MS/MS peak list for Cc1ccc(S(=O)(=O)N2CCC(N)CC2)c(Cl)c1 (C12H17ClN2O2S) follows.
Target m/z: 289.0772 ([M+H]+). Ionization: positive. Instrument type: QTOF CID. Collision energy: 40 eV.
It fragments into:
188.9777|38
153.0221|19
141.0106|21
125.0155|100
113.0158|2
98.9999|4
89.0387|8
